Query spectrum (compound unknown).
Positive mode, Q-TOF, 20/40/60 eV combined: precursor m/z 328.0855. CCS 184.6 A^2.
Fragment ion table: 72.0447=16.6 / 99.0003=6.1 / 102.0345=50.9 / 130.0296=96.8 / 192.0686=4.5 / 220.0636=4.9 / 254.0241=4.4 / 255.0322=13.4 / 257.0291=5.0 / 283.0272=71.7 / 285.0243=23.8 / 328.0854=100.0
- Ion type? [M+H]+
- Neutral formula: C17H14ClN3O2
- Give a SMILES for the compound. CN(C)C(=O)c1cc(NC(=O)c2cccc(C#N)c2)ccc1Cl
